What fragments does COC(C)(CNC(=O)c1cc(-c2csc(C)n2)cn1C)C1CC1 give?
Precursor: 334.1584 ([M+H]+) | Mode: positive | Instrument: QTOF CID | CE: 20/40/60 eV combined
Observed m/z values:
205.0440 : 100 = C10H9N2OS+; 179.0647 : 40 = C9H11N2S+; 302.1331 : 33 = C16H20N3OS+; 136.0225 : 15; 334.1592 : 13 = C17H24N3O2S+; 177.0493 : 8 = C9H9N2S+; 138.0381 : 7; 94.0657 : 5 = C6H8N+; 81.0704 : 3 = C6H9+; 273.1058 : 3 = C15H17N2OS+; 190.0207 : 3 = C9H6N2OS+; 162.0264 : 3 = C8H6N2S+
Collision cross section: 190.8
